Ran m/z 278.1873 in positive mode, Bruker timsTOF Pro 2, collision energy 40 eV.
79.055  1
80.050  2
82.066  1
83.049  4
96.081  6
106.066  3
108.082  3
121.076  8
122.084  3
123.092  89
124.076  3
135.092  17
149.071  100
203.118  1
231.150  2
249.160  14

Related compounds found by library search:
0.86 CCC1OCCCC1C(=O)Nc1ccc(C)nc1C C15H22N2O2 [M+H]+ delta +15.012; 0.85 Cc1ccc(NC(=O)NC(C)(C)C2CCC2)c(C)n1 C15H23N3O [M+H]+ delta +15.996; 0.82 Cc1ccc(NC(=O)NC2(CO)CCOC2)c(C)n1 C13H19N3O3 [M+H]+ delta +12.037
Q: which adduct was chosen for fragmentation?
[M+H]+
Top-ranked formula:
C15H23N3O2
Formula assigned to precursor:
C15H24N3O2+
What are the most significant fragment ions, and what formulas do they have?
249.160 C14H21N2O2+, 149.071 C8H9N2O+, 135.092 C8H11N2+, 123.092 C7H11N2+, 121.076 C7H9N2+, 108.082 C7H10N+, 96.081 C6H10N+, 83.049 C5H7O+
Molecular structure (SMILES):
Cc1ccc(NC(=O)C(CN)C2CCOCC2)c(C)n1
